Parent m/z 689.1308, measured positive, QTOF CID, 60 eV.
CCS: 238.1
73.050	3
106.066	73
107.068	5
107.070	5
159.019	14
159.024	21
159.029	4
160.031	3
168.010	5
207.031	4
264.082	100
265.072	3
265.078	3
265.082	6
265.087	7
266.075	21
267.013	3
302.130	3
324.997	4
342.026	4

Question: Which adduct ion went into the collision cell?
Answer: [2M+H]+
Question: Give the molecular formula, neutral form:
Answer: C12H16N4O4S2
Question: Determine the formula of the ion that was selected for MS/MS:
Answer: C24H33N8O8S4+
Question: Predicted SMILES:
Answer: Cc1n[nH]c(C)c1S(=O)(=O)Nc1ccc(CS(N)(=O)=O)cc1
